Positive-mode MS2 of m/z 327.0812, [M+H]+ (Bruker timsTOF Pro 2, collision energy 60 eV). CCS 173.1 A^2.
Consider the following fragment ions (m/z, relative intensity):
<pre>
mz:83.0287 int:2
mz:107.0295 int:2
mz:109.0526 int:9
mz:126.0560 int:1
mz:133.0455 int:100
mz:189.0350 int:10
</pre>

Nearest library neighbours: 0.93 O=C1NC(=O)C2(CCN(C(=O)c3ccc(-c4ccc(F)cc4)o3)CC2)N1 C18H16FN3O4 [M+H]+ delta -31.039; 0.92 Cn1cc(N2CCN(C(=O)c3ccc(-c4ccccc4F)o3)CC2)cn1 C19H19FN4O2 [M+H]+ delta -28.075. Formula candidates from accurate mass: C14H15FN2O4S (+0.8 ppm), C14H13ClF2N4O (-2.1 ppm), C14H16ClFN4S (-8.9 ppm); 84 CHNOPSFCl formulas within 10 ppm. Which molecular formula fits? C14H15FN2O4S. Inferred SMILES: NS(=O)(=O)CCCNC(=O)c1ccc(-c2ccccc2F)o1.
